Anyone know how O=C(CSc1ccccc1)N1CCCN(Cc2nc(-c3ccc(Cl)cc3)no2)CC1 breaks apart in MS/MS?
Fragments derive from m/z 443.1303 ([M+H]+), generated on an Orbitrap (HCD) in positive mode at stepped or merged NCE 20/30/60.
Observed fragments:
strong (>30%): 220.0792 [C12H14NOS+] 263.1214 [C14H19N2OS+]
medium (5-30%): 58.0649 [C3H8N+] 70.0648 [C4H8N+] 83.0725 [C5H9N+] 111.0674 113.1070 [C6H13N2+] 208.0791 [C11H14NOS+]
